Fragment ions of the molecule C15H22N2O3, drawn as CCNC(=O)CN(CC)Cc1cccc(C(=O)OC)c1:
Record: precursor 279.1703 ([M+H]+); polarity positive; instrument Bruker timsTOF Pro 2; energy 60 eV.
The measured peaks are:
mz 65.0389 intensity 8
mz 77.0388 intensity 5 = C6H5+
mz 78.0468 intensity 6 = C6H6+
mz 89.0388 intensity 11 = C7H5+
mz 90.0466 intensity 14 = C7H6+
mz 91.0544 intensity 100 = C7H7+
mz 105.0336 intensity 7 = C7H5O+
mz 106.0414 intensity 5 = C7H6O+
mz 118.0413 intensity 4 = C8H6O+
mz 119.0495 intensity 40 = C8H7O+
mz 121.0646 intensity 3 = C8H9O+
mz 149.0600 intensity 13 = C9H9O2+
